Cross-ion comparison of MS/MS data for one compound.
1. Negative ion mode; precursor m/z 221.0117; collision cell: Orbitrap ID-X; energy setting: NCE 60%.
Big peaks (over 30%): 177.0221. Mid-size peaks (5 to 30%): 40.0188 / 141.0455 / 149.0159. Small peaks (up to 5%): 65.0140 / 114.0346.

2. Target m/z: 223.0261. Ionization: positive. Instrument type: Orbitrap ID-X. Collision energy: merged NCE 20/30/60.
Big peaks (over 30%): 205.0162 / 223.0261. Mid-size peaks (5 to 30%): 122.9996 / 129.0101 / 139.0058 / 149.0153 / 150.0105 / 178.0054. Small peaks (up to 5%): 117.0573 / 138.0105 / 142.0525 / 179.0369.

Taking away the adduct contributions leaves 222.0190 from 221.0117 as [M-H]-; 222.0188 from 223.0261 as [M+H]+.
Formula: C10H7ClN2O2
Exercise: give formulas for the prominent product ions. from the [M-H]- precursor, 177.0221 C9H6ClN2-; 141.0455 C9H5N2-; 65.0140 C3HN2-
Report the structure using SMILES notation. O=C(O)c1cn[nH]c1-c1ccc(Cl)cc1
Proposed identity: 3-(4-chlorophenyl)-1H-pyrazole-4-carboxylic acid
